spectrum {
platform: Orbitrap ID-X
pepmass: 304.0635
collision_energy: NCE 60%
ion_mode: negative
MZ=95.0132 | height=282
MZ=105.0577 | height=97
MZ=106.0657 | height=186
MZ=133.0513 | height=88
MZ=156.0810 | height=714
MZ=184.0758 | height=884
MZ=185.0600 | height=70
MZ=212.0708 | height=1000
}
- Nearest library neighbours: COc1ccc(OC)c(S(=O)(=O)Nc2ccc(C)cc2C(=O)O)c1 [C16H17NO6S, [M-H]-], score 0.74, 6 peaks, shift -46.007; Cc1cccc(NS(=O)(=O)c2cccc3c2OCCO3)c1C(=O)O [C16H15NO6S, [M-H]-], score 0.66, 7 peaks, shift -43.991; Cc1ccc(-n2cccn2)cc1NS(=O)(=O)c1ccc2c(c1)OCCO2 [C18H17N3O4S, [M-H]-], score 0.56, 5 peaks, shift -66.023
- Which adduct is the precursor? [M-H]-
- Neutral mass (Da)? 305.0722
- Candidate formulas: C9H18Cl2FN3O3 (-0.5 ppm), C9H16N5O3PS (-1.2 ppm), C15H15NO4S (-4.6 ppm); 27 CHNOPSFCl formulas within 5 ppm
- What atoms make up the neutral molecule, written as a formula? C15H15NO4S
- Fragment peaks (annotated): 106.0657 C7H8N-, 105.0577 C7H7N-
- Present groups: aniline nitrogen, sulfonamide, benzene ring
- Canonical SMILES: Cc1cccc(NS(=O)(=O)c2ccc3c(c2)OCCO3)c1
